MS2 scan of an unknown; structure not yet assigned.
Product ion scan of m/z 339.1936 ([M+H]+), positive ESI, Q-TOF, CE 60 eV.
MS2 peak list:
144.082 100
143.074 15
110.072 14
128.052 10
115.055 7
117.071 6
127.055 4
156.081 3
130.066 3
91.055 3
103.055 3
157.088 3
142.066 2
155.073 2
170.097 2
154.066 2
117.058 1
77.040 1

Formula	C18H22N6O
Groups	urea, benzene ring, indole
Smiles	CCc1nc(CNC(=O)N2CCCn3c(cc4ccccc43)C2)n[nH]1
